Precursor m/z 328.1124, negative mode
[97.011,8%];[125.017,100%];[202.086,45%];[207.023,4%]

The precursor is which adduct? [M-H]-
Possible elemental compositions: C17H19N3O2S (-0.4 ppm), C8H21FN7O2PS (-0.7 ppm), C12H22F3N3S2 (-3.2 ppm), C14H20FN3O3S (-3.8 ppm); 26 CHNOPSFCl formulas within 5 ppm
Which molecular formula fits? C17H19N3O2S
Translate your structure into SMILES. Cc1ccc(NC(=O)CCC(=O)NN=Cc2cccs2)cc1C
Which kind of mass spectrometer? Orbitrap ID-X
Collision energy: NCE 20
